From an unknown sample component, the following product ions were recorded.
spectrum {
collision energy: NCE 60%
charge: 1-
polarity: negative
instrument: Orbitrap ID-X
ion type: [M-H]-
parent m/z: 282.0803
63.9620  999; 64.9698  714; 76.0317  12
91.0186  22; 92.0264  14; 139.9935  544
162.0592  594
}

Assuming [M-H]-, subtracting the adduct gives 282.0803 + 1.0073 = 283.0876 Da for the neutral.
Candidate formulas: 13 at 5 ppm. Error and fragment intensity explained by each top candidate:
C13H17NO4S -0.9 ppm, 100%
C8H18ClN5O2S +2.1 ppm, 99%
C7H18N5O3PS +2.8 ppm, 100%
Rather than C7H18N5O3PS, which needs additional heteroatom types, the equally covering C13H17NO4S is selected (-0.9 ppm, RDBE 6).
Going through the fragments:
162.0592 C6H12NO2S-, loss of C7H4O2
139.9935 C6H4O2S-, loss of C7H12NO2
64.9698 HO2S-, loss of C13H15NO2
63.9620 O2S-, loss of C13H16NO2
Assign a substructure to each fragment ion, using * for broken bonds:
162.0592 *S(=O)(=O)N1CCC(C)CC1
139.9935 *c1ccc(S(*)(=O)=O)cc1
Best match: 4-[(4-methylpiperidin-1-yl)sulfonyl]benzoic acid (C13H17NO4S), SMILES CC1CCN(S(=O)(=O)c2ccc(C(=O)O)cc2)CC1
